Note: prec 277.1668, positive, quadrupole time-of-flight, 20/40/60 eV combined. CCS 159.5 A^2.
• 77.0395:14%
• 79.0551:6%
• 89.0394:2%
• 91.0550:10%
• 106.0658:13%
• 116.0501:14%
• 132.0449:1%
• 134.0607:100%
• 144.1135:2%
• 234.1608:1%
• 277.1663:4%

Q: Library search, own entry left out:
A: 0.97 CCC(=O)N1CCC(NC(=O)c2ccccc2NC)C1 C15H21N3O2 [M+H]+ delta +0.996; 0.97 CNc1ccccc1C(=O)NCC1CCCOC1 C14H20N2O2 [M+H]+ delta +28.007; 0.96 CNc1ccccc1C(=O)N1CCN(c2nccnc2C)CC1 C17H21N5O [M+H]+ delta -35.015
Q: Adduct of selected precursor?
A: [M+H]+
Q: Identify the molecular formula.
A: C14H20N4O2
Q: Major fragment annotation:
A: 134.0607 C8H8NO+, 116.0501 C8H6N+, 106.0658 C7H8N+, 91.0550 C7H7+, 79.0551 C6H7+, 77.0395 C6H5+
Q: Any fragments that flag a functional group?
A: 77.0395 = phenyl
Q: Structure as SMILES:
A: CNc1ccccc1C(=O)N1CCC(NC(N)=O)CC1
Q: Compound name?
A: {1-[2-(methylamino)benzoyl]piperidin-4-yl}urea
